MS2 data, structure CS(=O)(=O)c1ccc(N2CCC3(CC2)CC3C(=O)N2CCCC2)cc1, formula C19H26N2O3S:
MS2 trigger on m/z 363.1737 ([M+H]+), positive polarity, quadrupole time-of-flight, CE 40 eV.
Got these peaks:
mass = 184.043 198.059 98.060 72.081 180.139 292.100 81.070 264.105 192.139 126.092 109.065 159.105 171.105 164.107 105.057 79.054 179.131 186.040 200.056 213.114
intensity = 1.00 0.69 0.42 0.40 0.37 0.27 0.27 0.17 0.11 0.11 0.10 0.09 0.08 0.07 0.07 0.06 0.06 0.06 0.05 0.05
CCS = 192.6
